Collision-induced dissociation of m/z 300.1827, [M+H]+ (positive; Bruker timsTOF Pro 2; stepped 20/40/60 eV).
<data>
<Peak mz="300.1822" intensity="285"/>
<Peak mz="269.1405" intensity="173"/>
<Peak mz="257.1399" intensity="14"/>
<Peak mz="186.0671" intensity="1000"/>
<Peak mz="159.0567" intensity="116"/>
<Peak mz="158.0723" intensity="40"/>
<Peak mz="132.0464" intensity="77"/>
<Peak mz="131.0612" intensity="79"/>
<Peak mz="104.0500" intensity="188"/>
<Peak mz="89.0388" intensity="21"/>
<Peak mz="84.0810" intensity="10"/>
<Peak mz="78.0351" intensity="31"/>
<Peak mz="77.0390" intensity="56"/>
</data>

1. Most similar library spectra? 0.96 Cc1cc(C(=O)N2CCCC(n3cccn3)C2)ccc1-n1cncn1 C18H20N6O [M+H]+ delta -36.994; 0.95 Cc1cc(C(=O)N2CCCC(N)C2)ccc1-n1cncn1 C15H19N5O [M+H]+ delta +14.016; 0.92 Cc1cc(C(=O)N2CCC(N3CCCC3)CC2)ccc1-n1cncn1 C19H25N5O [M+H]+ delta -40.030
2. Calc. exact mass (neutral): 299.1746
3. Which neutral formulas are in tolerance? C16H21N5O (+2.7 ppm), C12H26FNO6 (+3.4 ppm), C15H25NO5 (+7.2 ppm); 15 CHNOPSFCl formulas within 10 ppm
4. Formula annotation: C16H21N5O
5. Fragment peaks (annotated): 269.1405 C15H17N4O+, 186.0671 C10H8N3O+, 104.0500 C7H6N+
6. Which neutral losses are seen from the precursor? CH5N (methylamine) to 269.1405
7. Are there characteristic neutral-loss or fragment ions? 77.0390 = phenyl
8. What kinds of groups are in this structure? amide, secondary amine, benzene ring, piperidine
9. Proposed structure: CNC1CCN(C(=O)c2ccc(-n3cncn3)c(C)c2)CC1
